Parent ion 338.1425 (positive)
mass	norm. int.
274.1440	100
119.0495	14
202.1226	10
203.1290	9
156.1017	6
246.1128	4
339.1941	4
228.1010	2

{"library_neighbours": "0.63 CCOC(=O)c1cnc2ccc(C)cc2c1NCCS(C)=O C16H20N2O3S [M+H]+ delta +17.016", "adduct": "[M+H]+", "candidate_formulas": "C17H23NO4S (+1.3 ppm), C9H23Cl2F2N7 (-2.3 ppm), C12H18F3N5O3 (-2.8 ppm), C11H24N5O3PS (+4.4 ppm), C13H23NO9 (-6.1 ppm); 49 CHNOPSFCl formulas within 10 ppm", "formula": "C17H23NO4S", "precursor_ion": "C17H24NO4S+", "fragments": "274.1440 C16H20NO3+; 246.1128 C14H16NO3+; 202.1226 C13H16NO+; 156.1017 C8H14NO2+; 119.0495 C8H7O+", "smiles": "CCOC(=O)C1(S(C)=O)CCN(C(=O)c2ccccc2C)CC1", "instrument": "Bruker timsTOF Pro 2", "collision_energy": "20 eV", "ccs": "251.9"}
